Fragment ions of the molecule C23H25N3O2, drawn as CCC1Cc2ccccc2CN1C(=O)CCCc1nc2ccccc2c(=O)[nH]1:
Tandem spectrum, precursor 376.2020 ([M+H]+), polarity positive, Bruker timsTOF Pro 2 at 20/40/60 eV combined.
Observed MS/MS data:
376.203 90 C23H26N3O2+
216.139 4 C14H18NO+
215.082 80 C12H11N2O2+
187.088 100 C11H11N2O+
173.072 17 C10H9N2O+
170.061 2 C11H8NO+
162.128 32 C11H16N+
161.072 5 C9H9N2O+
145.102 6 C11H13+
144.045 2 C9H6NO+
120.045 3
117.070 2 C9H9+
91.055 2 C7H7+
